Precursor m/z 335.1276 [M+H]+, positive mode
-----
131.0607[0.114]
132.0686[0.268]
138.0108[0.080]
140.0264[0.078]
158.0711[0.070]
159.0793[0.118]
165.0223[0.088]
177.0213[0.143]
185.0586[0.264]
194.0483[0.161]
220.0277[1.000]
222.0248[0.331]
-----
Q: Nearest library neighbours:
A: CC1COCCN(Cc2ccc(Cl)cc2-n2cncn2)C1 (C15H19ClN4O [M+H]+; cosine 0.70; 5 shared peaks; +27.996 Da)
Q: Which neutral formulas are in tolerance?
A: C16H19ClN4O2 (+2.0 ppm), C15H19N4O3P (+2.5 ppm), C8H23ClN6O4S (+4.0 ppm), C19H15FN4O (-8.0 ppm), C13H20ClF5N2 (-9.6 ppm); 74 CHNOPSFCl formulas within 10 ppm
Q: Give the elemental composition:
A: C16H19ClN4O2
Q: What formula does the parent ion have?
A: C16H20ClN4O2+
Q: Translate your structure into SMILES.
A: O=C(Nc1cnn(-c2ccccc2Cl)c1)NC1CCC(O)CC1
Q: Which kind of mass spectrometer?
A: Bruker timsTOF Pro 2
Q: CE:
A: 40 eV
Q: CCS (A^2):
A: 188.6
